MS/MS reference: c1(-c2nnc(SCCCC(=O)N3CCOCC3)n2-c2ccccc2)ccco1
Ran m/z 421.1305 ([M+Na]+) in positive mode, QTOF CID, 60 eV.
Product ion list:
# Mid-size peaks, 5-30%
70.029 [C3H4NO+]	88.076 [C4H10NO+]
# Big peaks, 30-100%
156.103 [C8H14NO2+]	114.055 [C5H8NO2+]
